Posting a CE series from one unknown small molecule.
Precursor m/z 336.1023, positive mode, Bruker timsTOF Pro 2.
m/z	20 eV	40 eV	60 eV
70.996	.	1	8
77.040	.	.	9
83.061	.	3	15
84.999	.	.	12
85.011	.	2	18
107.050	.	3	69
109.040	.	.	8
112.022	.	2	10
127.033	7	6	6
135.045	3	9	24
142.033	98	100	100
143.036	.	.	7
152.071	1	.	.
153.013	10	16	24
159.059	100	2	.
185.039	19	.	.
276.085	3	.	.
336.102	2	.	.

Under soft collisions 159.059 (C6H11N2OS+) leads; under hard collisions 142.033 (C6H8NOS+) leads.
Which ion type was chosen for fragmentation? [M+H]+
Exercise: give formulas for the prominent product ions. 159.059 C6H11N2OS+, 153.013 C6H5N2OS+, 142.033 C6H8NOS+, 135.045 C8H7O2+, 112.022 C5H6NS+, 107.050 C7H7O+, 84.999 C3H3NS+
Proposed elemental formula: C15H17N3O4S
Assigned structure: COCc1nc(CNC(=O)NCc2ccc(C(=O)O)cc2)cs1
